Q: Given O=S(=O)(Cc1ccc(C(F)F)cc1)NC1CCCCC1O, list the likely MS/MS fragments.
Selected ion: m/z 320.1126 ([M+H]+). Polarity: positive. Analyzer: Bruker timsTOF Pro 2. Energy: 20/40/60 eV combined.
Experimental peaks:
ProductMz | Intensity [%]
---: | ---:
70.0666 | 11
79.0571 | 5
81.0716 | 9
91.0547 | 48
98.0968 | 7
101.0396 | 7
131.0853 | 4
137.0610 | 19
141.0521 | 100
169.0445 | 4
202.0995 | 4
238.1395 | 14
256.1521 | 25
302.1013 | 8
319.1085 | 4
Ion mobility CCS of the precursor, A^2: 179.0
